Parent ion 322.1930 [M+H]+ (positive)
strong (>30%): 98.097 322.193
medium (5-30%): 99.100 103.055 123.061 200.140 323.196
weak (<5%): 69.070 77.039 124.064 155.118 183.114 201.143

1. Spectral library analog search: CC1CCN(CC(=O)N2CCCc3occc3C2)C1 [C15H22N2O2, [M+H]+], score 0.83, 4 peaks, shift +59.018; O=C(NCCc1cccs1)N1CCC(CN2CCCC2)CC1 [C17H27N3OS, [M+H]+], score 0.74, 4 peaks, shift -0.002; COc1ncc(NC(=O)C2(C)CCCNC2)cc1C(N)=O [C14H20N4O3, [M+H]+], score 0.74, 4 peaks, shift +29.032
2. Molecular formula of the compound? C17H24FN3O2
3. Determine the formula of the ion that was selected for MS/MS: C17H25FN3O2+
4. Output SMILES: CC(NC(=O)CNC(=O)CN1CCCC1C)c1ccc(F)cc1
5. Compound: N-[1-(4-fluorophenyl)ethyl]-2-[2-(2-methylpyrrolidin-1-yl)acetamido]acetamide
6. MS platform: Bruker timsTOF Pro 2
7. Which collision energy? stepped 20/40/60 eV
8. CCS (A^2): 180.5
